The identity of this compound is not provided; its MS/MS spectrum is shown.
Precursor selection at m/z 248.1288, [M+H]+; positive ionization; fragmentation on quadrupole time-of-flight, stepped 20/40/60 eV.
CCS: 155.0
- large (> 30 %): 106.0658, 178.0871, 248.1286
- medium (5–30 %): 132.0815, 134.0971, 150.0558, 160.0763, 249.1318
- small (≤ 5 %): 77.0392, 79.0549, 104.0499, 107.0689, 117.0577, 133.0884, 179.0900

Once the [M+H]+ adduct is accounted for, M = 248.1288 - 1.0073 = 247.1215 Da.
Filtering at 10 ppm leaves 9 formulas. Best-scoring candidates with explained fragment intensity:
C14H17NO3 +2.8 ppm, 88%
C8H18N5O2P +6.9 ppm, 66%
C7H14FN7O2 +9.0 ppm, 86%
Going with C14H17NO3 here - most fragments fit it, +2.8 ppm off, RDBE 7.
My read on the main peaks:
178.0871 C10H12NO2+, loss of C4H6O
160.0763 C10H10NO+, loss of C4H8O2
150.0558 C8H8NO2+, loss of C6H10O
134.0971 C9H12N+, loss of C5H6O3
106.0658 C7H8N+, loss of C7H10O3
Rough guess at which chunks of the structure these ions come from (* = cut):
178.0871 *N1CCCc2c(C(=O)O)cccc21
134.0971 *c1cccc2c1CCCN2*
Compound: CC(C)C(=O)N1CCCc2c(C(=O)O)cccc21; Formula: C14H17NO3
